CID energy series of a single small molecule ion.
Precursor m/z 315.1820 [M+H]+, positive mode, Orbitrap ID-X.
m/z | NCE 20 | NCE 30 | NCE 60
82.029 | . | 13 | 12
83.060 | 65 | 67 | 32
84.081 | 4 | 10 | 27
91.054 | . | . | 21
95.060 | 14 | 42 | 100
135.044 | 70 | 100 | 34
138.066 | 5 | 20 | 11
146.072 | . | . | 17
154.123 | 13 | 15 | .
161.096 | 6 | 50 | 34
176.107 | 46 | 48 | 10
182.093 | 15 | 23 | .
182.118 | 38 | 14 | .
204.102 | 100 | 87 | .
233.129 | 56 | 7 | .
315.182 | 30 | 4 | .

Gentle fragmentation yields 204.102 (C12H14NO2+) as the main ion, while stronger fragmentation makes 95.060 (C5H7N2+) the main ion.
{"fragments": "233.129 C13H17N2O2+; 204.102 C12H14NO2+; 176.107 C11H14NO+; 161.096 C11H13O+; 146.072 C10H10O+; 138.066 C6H8N3O+; 95.060 C5H7N2+; 91.054 C7H7+", "formula": "C17H22N4O2", "smiles": "COc1cccc(C2CCCN2C(=O)NCc2cnn(C)c2)c1"}
